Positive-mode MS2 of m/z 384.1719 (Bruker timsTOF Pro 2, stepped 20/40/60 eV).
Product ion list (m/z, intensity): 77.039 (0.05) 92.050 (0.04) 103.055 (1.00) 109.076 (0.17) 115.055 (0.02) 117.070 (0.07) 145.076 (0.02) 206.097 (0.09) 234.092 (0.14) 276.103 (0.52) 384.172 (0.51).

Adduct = [M+H]+
Neutral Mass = 383.1634
Candidate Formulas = C22H26NO3P (-1.1 ppm), C9H22F5N9S (+1.9 ppm), C24H21N3O2 (+3.3 ppm); 83 CHNOPSFCl formulas within 10 ppm
Formula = C24H21N3O2
Precursor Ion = C24H22N3O2+
Fragments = 276.103 C18H14NO2+; 234.092 C16H12NO+; 109.076 C6H9N2+
Smiles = Cc1ccnc(NC(=O)CCc2nc(-c3ccccc3)c(-c3ccccc3)o2)c1
